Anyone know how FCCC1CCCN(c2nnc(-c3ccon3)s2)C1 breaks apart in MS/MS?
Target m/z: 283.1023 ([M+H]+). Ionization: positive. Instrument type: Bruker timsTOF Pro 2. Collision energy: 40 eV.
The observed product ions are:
above 30% of base peak: 181.018 [C6H5N4OS+] 195.034 283.103 [C12H16FN4OS+] | 5-30%: 95.086 [C7H11+] 122.035 151.992 [C5H2N3OS+] 169.018 [C5H5N4OS+] 263.097 [C12H15N4OS+]
CCS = 158.2
